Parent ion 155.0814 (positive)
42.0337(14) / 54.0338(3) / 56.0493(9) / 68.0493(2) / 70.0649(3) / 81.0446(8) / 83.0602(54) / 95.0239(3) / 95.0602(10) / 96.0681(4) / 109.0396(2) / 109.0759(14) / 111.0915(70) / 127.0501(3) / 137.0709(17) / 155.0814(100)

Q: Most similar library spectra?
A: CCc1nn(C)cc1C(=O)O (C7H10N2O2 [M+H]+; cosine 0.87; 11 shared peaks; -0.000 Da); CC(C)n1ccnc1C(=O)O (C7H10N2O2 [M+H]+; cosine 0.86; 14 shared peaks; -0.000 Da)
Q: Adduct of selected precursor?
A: [M+H]+
Q: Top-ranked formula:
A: C7H10N2O2
Q: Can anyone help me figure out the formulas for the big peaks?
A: 137.0709 C7H9N2O+; 127.0501 C5H7N2O2+; 111.0915 C6H11N2+; 109.0759 C6H9N2+; 96.0681 C5H8N2+; 95.0602 C5H7N2+; 83.0602 C4H7N2+; 81.0446 C4H5N2+
Q: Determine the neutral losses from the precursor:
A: H2O (water) to 137.0709, C2H4 (ethylene) to 127.0501, CO2 (carbon dioxide) to 111.0915, CH2O2 (formic acid (or H2O + CO)) to 109.0759
Q: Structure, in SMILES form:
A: CCc1c(C(=O)O)cnn1C
Q: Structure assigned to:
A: 5-ethyl-1-methyl-1H-pyrazole-4-carboxylic acid
Q: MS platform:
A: Orbitrap ID-X, MSn scans merged into one pseudo-MS2
Q: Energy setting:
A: merged NCE 20/30/40/60
